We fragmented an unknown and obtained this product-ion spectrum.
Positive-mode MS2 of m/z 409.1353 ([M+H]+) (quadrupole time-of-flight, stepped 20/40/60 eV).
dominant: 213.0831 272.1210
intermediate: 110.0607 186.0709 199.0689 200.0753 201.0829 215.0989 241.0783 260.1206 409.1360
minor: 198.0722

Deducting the [M+H]+ adduct from the precursor gives 409.1353 - 1.0073 = 408.1280 Da.
194 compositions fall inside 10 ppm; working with C18H21FN4O4S (+3.1 ppm; RDBE 10).
Top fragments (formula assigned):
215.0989 C13H12FN2+, loss of C5H10N2O4S
213.0831 C13H10FN2+, loss of C5H12N2O4S
201.0829 C12H10FN2+, loss of C6H12N2O4S
198.0722 C13H9FN+, loss of C5H13N3O4S
Candidate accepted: CN1C(=O)CC(CNC(=O)CS(C)(=O)=O)C1c1cnn(-c2ccc(F)cc2)c1, C18H21FN4O4S.
